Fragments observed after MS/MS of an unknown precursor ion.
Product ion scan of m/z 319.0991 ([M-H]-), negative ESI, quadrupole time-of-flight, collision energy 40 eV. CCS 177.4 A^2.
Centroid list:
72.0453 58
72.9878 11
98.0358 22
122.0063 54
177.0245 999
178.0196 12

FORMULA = C13H16N6O2S
GROUPS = amide; urea; pyridine
SMILES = CNC(=O)CCN(C)C(=O)Nc1nnc(-c2ccccn2)s1
